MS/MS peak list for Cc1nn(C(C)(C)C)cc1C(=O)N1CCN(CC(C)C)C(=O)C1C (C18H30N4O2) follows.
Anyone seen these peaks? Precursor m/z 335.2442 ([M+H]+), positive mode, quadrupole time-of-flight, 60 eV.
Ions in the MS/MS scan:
strong (>30%): 109.040
medium (5-30%): 100.113 152.083
weak (<5%): 82.029
